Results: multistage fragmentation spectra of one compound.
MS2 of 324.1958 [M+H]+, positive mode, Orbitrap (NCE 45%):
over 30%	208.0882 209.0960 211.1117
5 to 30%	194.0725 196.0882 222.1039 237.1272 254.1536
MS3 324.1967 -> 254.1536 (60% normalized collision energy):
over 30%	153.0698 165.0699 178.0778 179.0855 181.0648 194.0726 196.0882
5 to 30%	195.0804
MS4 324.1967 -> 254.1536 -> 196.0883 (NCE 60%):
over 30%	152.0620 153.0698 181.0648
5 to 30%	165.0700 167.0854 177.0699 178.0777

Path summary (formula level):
C21H26NO2+ -(C4H6O)-> C17H20NO+ -(C3H8N)-> C14H12O+
Molecular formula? C21H25NO2. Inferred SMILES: CCCC(=O)N1CCc2c(-c3ccc(OC)cc3)cccc2C1C. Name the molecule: 1-[5-(4-METHOXYPHENYL)-1-METHYL-1,2,3,4-TETRAHYDROISOQUINOLIN-2-YL]BUTAN-1-ONE.
